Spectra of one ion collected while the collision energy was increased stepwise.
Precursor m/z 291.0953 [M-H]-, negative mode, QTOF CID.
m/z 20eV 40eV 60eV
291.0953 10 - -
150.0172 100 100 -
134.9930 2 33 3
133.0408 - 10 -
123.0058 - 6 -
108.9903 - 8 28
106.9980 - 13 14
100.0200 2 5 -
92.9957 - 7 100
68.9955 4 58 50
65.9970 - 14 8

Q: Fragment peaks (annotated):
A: 150.0172 C5H3F3NO-; 134.9930 C4F3NO-; 106.9980 C3F3N-; 68.9955 CF3-
Q: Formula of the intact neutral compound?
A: C12H15F3N2O3
Q: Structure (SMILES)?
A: FC(F)(F)c1onc(C)c1C(=O)NCC1(C)CCOC1
Q: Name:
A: 3-methyl-N-[(3-methyloxolan-3-yl)methyl]-5-(trifluoromethyl)-1,2-oxazole-4-carboxamide
